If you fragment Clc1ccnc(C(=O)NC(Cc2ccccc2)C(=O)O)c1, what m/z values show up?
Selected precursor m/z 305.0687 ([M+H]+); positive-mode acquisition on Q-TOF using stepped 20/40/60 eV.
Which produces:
76.019 ; intensité 5 C5H2N+ / 77.039 ; intensité 3 C6H5+ / 103.055 ; intensité 12 C8H7+ / 111.996 ; intensité 62 C5H3ClN+ / 130.006 ; intensité 3 / 139.990 ; intensité 9 C6H3ClNO+ / 214.042 ; intensité 3 / 241.053 ; intensité 32 C14H10ClN2+ / 259.064 ; intensité 100 C14H12ClN2O+ / 305.070 ; intensité 3 C15H14ClN2O3+
